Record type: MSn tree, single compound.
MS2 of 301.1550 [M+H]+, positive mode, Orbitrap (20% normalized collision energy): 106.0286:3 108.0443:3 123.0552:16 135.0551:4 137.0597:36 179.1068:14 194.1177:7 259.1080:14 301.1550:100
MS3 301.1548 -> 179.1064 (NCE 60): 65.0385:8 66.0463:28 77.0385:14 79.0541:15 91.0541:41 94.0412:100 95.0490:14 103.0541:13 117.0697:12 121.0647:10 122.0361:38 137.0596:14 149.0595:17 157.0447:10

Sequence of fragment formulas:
C17H21N2O3+ -(C6H6N2O)-> C11H15O2+
{"formula": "C17H20N2O3", "smiles": "CCCOc1ccc(CNC(=O)c2cccnc2)cc1OC"}
